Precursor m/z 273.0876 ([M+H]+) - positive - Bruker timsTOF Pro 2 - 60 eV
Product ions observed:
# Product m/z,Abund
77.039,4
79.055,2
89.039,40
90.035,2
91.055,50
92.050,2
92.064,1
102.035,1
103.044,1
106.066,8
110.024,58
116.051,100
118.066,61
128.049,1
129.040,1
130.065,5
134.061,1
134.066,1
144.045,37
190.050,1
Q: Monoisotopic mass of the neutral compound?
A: 272.0797
Q: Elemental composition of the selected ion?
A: C14H13N2O4+
Q: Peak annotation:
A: 118.066 C8H8N+, 116.051 C8H6N+, 110.024 C5H4NO2+
Q: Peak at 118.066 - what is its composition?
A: C8H8N+
Q: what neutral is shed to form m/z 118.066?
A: C6H5NO4
Q: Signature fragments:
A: 91.055 = benzyl/tropylium, 77.039 = phenyl
Q: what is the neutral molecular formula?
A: C14H12N2O4
Q: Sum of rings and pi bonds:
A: 10
Q: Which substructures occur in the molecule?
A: carboxylic acid, amide, benzene ring
Q: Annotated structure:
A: Cc1cc(C(=O)N2CC(C(=O)O)c3ccccc32)no1
